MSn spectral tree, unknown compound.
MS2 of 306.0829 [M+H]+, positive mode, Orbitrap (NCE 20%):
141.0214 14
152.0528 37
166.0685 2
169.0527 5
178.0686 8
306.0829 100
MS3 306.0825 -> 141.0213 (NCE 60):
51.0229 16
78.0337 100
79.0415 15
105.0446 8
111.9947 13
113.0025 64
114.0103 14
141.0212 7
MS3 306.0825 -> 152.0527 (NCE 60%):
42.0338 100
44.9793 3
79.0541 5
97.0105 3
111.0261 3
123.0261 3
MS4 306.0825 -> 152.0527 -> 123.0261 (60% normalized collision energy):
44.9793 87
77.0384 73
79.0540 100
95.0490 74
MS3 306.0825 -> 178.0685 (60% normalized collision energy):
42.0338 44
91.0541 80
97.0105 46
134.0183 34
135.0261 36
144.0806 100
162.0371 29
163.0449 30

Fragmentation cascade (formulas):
C15H17ClN3S+ -(C9H11NS)-> C6H6ClN2+
C15H17ClN3S+ -(C7H7ClN2)-> C8H10NS+ -(CH3N)-> C7H7S+
C15H17ClN3S+ -(C5H5ClN2)-> C10H12NS+
Formula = C15H16ClN3S
Smiles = Clc1cnccc1N1CC(N2CCc3sccc3C2)C1
